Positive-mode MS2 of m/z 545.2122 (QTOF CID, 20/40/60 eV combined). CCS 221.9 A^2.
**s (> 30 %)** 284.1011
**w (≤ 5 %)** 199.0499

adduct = [2M+Na]+
formula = C13H15N3O3
rdbe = 8
groups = carboxylic acid; amide; benzene ring; pyrazole
smiles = CC(CC(=O)O)NC(=O)c1nn(C)c2ccccc12
